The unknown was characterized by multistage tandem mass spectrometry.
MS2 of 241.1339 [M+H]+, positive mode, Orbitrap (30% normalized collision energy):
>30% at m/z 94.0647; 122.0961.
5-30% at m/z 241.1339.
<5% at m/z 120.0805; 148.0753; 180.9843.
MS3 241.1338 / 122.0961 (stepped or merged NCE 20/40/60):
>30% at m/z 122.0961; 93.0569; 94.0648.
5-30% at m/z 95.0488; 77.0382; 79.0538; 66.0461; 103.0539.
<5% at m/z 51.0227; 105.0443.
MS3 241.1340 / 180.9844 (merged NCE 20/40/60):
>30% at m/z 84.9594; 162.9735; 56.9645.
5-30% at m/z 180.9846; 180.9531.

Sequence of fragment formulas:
C15H17N2O+, minus C7H5NO gives C8H12N+
Formula	C15H16N2O
Name	INH14
Smiles	CCc1ccc(NC(=O)Nc2ccccc2)cc1
